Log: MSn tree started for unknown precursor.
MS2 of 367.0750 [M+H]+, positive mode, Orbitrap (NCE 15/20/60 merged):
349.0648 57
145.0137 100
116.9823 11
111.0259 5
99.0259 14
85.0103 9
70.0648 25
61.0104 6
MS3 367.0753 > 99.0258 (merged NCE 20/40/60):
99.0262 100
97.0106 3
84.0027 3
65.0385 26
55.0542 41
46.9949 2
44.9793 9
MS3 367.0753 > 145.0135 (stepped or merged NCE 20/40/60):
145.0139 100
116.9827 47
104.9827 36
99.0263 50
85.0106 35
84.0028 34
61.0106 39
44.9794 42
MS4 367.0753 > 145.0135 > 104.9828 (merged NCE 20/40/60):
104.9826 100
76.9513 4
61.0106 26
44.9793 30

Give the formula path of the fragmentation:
C14H18F3N2O2S2+ -(C9H11F3N2O2S)-> C5H7S+
Molecular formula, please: C14H17F3N2O2S2. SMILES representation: O=C(NCC1(O)CSCCSC1)Nc1ccc(C(F)(F)F)cc1.
